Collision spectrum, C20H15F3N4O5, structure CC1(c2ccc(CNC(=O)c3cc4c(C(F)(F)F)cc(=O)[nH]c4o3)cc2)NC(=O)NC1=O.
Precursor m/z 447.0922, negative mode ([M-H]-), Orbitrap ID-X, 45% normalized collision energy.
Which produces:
41.9981	18	CNO-
154.0104	12	C7H2F2NO-
158.0216	3
159.0057	3
174.0166	17
202.0115	100
245.0173	6
361.0800	6	C18H12F3N2O3-
376.0912	17	C18H13F3N3O3-
404.0861	11	C19H13F3N3O4-
447.0923	2	C20H14F3N4O5-
